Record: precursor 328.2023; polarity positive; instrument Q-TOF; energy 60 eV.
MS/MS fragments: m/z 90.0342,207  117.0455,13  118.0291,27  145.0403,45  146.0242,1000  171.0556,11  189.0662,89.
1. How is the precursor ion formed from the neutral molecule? [M+H]+
2. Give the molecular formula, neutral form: C19H25N3O2
3. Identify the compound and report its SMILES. OCCn1c(N2CCC3CCCCC3C2)nc2ccccc2c1=O
